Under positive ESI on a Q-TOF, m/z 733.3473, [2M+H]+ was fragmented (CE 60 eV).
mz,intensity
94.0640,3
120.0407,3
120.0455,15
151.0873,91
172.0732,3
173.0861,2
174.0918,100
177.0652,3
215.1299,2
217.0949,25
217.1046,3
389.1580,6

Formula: C20H22N4O3
Smiles: CNC(=O)c1ccc(NC(=O)NCCc2c[nH]c3ccc(OC)cc23)cc1
